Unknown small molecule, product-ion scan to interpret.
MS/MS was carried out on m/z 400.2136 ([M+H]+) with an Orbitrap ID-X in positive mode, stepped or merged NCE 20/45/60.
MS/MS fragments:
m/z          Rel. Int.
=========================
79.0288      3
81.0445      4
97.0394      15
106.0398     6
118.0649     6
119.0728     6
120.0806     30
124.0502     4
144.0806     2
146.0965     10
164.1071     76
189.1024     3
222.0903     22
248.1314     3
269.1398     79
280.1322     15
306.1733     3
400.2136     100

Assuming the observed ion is [M+H]+, M is 400.2136 - 1.0073 = 399.2063 Da.
For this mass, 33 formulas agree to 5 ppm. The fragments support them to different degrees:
C16H27ClFN9 +0.3 ppm, 93%
C24H25N5O +1.0 ppm, 100%
C21H26FN5O2 -1.8 ppm, 100%
C22H30N3O2P -3.1 ppm, 100%
C23H29NO5 +4.4 ppm, 86%
Parsimony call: C24H25N5O (+1.0 ppm, RDBE 15) beats C21H26FN5O2, which covers the fragments equally but needs more heteroatom kinds.
Consistent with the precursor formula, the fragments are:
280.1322 C16H16N4O+, loss of C8H10N
164.1071 C10H14NO+, loss of C14H12N4
146.0965 C10H12N+, loss of C14H14N4O
120.0806 C8H10N+, loss of C16H16N4O
118.0649 C8H8N+, loss of C16H18N4O
Product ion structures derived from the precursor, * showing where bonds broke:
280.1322 *c1c(-c2ccc(N3CCOCC3)cc2)nc2cnccn12
164.1071 *c1ccc(N2CCOCC2)cc1
120.0806 *Nc1cc(C)cc(C)c1
118.0649 *Nc1cc(C)cc(C)c1
The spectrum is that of N-(3,5-DIMETHYLPHENYL)-2-[4-(MORPHOLIN-4-YL)PHENYL]IMIDAZO[1,2-A]PYRAZIN-3-AMINE, C24H25N5O, SMILES Cc1cc(C)cc(Nc2c(-c3ccc(N4CCOCC4)cc3)nc3cnccn23)c1.
